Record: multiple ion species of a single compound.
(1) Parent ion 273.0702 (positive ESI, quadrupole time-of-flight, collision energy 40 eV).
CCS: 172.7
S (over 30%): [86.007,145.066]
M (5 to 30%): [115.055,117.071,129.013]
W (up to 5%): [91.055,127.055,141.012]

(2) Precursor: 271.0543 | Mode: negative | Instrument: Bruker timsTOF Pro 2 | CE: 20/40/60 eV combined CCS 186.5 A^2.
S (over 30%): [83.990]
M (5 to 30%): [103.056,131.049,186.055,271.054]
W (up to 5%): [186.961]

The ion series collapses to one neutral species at 272.0629 from 273.0702 as [M+H]+, 272.0616 from 271.0543 as [M-H]-.
Question: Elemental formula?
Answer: C14H12N2O2S
Question: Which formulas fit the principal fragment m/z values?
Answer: from the [M+H]+ precursor, 145.066 C10H9O+; 129.013 C4H5N2OS+; 117.071 C9H9+; 115.055 C9H7+; 86.007 C3H4NS+
Question: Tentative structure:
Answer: Cc1c(CNC(=O)c2cncs2)oc2ccccc12
